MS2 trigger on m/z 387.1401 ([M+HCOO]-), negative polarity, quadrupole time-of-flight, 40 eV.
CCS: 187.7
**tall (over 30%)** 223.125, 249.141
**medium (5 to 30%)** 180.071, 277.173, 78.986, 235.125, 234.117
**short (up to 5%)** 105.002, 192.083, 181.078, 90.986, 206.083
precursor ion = C17H24FN2O5S-
fragments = 277.173 C16H22FN2O-; 249.141 C14H18FN2O-; 235.125 C13H16FN2O-; 223.125 C12H16FN2O-; 78.986 CH3O2S-
formula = C16H23FN2O3S
rdbe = 6
smiles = CC(C)C(NC(=O)CN1CCS(=O)(=O)CC1)c1ccc(F)cc1
